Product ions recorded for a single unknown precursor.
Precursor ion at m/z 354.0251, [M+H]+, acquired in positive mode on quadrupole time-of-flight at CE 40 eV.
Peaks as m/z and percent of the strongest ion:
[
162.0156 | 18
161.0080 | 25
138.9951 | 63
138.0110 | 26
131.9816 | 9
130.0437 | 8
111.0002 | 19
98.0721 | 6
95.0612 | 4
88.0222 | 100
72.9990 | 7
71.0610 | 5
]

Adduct [M+H]+ -> M = 354.0251 - 1.0073 = 353.0178 Da
127 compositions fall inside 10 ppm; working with C13H12ClN5OS2 (+1.8 ppm; RDBE 10).
Assign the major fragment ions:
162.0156 C4H8N3S2+, loss of C9H5ClN2O
131.9816 C3H4N2S2+, loss of C10H9ClN3O
130.0437 C4H8N3S+, loss of C9H5ClN2OS
111.0002 C6H4Cl+, loss of C7H9N5OS2
The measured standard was 5-({[5-(4-chlorophenyl)-1,2,4-oxadiazol-3-yl]methyl}sulfanyl)-N,N-dimethyl-1,3,4-thiadiazol-2-amine (C13H12ClN5OS2), SMILES CN(C)c1nnc(SCc2noc(-c3ccc(Cl)cc3)n2)s1.
